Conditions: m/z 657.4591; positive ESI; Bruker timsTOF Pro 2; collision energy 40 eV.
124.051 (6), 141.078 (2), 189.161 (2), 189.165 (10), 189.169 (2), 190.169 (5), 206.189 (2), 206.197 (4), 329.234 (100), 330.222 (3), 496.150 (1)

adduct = [2M+H]+
formula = C19H28N4O
precursor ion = C38H57N8O2+
smiles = CC(C)(C)c1ccc(C(C)(C)CNC(=O)CCc2nnc[nH]2)cc1
